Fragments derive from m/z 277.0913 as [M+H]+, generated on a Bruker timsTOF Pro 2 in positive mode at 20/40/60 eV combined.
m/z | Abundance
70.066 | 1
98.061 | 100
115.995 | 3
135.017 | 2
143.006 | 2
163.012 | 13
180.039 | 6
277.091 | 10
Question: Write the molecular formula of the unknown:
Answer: C10H11F3N4O2
Question: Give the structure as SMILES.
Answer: CN1CC(NC(=O)c2nc[nH]c2C(F)(F)F)CC1=O
